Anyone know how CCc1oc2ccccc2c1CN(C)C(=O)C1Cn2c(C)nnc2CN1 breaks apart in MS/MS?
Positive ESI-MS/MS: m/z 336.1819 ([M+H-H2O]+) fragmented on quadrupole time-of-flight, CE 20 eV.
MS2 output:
TALL (above 30% of base peak) | 95.0497, 139.0758 [C6H9N3O+], 152.0711 [C6H8N4O+], 318.1706
MEDIUM (5-30%) | 95.0860, 163.0758 [C8H9N3O+], 180.1022 [C8H12N4O+], 192.1027 [C9H12N4O+], 196.0972
